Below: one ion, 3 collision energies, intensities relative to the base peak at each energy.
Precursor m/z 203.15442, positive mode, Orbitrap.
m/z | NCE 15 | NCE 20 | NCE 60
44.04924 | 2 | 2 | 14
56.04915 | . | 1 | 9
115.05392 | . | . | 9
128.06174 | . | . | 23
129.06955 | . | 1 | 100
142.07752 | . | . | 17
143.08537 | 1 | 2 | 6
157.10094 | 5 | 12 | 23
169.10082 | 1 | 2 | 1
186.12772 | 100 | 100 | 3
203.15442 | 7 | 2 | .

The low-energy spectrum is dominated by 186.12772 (C13H16N+), the high-energy spectrum by 129.06955 (C10H9+).
How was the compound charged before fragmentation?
[M+H]+
Annotated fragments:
186.12772 C13H16N+, 157.10094 C12H13+, 142.07752 C11H10+, 129.06955 C10H9+, 128.06174 C10H8+, 44.04924 C2H6N+
Which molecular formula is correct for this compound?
C13H18N2
Tentative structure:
NC1c2ccccc2CC12CCNCC2
